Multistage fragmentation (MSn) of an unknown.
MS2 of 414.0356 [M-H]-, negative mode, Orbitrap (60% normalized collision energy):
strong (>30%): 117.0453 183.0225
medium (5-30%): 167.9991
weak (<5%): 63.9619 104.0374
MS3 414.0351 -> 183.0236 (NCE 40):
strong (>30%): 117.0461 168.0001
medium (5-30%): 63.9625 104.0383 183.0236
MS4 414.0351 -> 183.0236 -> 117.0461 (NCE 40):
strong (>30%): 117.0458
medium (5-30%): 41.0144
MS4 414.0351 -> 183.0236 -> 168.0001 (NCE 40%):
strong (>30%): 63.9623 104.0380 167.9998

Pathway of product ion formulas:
C16H17ClN3O4S2- -(C9H10ClNO2S)-> C7H7N2O2S- -(H2O2S)-> C7H5N2-
C16H17ClN3O4S2- -(C9H10ClNO2S)-> C7H7N2O2S- -(CH3)-> C6H4N2O2S-
{"formula": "C16H18ClN3O4S2", "smiles": "N(CCN1c2ccccc2N(C)S1(=O)=O)S(=O)(=O)Cc1ccc(Cl)cc1"}
